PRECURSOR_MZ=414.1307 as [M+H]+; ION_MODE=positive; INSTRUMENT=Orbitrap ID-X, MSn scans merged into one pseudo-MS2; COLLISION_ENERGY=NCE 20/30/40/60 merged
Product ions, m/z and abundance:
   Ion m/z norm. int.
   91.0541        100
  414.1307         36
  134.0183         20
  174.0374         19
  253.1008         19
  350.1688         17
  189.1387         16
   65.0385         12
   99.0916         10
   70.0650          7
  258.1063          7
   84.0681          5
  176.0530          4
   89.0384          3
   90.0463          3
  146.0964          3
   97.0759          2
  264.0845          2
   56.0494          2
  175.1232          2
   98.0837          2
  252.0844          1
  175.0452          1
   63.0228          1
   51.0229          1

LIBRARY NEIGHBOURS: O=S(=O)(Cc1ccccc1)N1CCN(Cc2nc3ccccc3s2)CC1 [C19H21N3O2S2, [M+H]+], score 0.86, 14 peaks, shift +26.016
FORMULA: C21H23N3O2S2
PRECURSOR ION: C21H24N3O2S2+
FRAGMENTS: 253.1008 C12H17N2O2S+, 174.0374 C10H8NS+, 91.0541 C7H7+
SMILES: O=S(=O)(Cc1ccccc1)N1CCN(Cc2nc(-c3ccccc3)cs2)CC1
